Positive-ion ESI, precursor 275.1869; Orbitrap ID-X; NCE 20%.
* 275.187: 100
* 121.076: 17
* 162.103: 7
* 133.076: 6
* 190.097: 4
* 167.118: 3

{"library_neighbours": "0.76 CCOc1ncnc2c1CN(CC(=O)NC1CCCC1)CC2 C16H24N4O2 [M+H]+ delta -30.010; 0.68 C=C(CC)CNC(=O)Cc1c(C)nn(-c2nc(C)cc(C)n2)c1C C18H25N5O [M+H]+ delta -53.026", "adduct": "[M+H]+", "formula": "C15H22N4O", "rdbe": "7", "groups": "amide, tertiary amine, pyridine", "smiles": "Nc1ccnc2c1CN(CC(=O)NCC1CCC1)CC2"}
